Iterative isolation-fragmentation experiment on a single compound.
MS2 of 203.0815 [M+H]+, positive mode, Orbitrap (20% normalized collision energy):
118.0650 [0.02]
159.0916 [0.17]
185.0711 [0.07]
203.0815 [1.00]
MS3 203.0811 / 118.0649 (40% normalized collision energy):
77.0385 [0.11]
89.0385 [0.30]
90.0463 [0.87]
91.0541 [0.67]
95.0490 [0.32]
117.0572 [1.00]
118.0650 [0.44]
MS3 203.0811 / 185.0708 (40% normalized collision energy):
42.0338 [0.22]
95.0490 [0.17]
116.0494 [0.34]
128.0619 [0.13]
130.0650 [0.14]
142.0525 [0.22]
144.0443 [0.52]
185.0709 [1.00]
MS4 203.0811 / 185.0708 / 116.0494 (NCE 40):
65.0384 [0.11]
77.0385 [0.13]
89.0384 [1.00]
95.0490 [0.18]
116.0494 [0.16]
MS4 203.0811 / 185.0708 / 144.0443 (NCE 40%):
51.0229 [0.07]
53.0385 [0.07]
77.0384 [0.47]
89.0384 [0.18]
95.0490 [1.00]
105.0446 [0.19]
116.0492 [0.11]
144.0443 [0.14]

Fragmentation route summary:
C11H11N2O2+, minus H2O gives C11H9N2O+, minus C2H3N gives C9H6NO+
Q: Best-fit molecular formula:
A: C11H10N2O2
Q: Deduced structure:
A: Cc1nn(-c2ccccc2)cc1C(=O)O
